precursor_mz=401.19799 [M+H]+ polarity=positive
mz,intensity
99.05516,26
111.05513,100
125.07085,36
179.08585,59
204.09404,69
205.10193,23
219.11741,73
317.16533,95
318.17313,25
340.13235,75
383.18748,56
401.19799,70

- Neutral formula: C24H24N4O2
- Assign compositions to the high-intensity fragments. 317.16533 C21H21N2O+; 219.11741 C17H15+; 204.09404 C16H12+
- Proper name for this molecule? SHIN1
- Putative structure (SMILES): O1C(N)=C(C#N)C(c2cc(CO)cc(-c3ccccc3)c2)(C(C)C)c2c1n[nH]c2C
- Which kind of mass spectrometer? Orbitrap ID-X
- CE: merged NCE 20/30/60
